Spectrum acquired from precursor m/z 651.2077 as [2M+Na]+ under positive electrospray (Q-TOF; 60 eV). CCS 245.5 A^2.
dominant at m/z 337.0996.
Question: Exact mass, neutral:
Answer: 314.1089
Question: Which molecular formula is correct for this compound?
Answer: C17H18N2O2S
Question: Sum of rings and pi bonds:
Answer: 10
